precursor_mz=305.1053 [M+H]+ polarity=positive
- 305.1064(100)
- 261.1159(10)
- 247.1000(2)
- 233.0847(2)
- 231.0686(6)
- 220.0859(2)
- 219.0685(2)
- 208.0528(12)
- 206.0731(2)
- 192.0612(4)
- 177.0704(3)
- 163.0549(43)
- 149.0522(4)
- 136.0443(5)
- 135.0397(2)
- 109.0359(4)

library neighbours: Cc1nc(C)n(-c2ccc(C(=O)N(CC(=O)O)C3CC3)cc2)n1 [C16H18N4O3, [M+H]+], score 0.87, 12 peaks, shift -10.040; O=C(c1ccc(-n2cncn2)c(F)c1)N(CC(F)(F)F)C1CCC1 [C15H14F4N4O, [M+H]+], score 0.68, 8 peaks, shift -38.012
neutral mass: 304.0972
formula: C14H13FN4O3
neutral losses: CO2 (carbon dioxide) to 261.1159
smiles: O=C(O)CN(C(=O)c1ccc(-n2cncn2)c(F)c1)C1CC1
instrument: Bruker timsTOF Pro 2
collision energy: stepped 20/40/60 eV
ccs: 176.8
